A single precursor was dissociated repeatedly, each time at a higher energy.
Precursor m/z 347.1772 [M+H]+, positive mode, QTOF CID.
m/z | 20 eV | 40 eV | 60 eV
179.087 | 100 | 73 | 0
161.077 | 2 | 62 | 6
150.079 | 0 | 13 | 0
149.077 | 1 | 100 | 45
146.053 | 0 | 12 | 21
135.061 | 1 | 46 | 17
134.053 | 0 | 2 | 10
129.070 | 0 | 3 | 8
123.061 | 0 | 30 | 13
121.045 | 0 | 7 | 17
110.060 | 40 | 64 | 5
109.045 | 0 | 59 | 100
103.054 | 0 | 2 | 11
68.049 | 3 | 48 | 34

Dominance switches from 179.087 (C11H12FO+) to 109.045 (C7H6F+) across the collision energy range.
Which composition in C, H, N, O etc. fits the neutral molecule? C19H23FN2O3. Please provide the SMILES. Cc1noc(C)c1CN(C)C(=O)C1(c2cccc(F)c2)CCOCC1.
